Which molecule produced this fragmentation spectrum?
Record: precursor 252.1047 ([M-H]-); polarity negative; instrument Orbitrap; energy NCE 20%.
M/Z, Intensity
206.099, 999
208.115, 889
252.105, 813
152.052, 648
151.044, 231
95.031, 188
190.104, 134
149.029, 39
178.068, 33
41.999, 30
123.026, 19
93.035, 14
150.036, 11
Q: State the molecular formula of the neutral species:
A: C13H16FNO3
Q: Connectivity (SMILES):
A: O=C(c1ccc(F)cc1)N(CC(=O)O)C(C)CC
